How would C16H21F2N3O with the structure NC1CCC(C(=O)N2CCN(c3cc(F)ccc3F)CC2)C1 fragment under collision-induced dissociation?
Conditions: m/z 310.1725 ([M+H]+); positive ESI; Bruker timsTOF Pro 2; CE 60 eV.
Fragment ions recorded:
156.063 100 C8H8F2N+
109.045 32
84.081 13 C5H10N+
136.057 12
135.049 10
112.076 9 C6H10NO+
199.105 7 C10H13F2N2+
95.030 7 C6H4F+
140.031 5 C7H4F2N+
127.036 5 C7H5F2+
114.028 5 C6H4F2+
142.047 5 C7H6F2N+
CCS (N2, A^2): 177.5
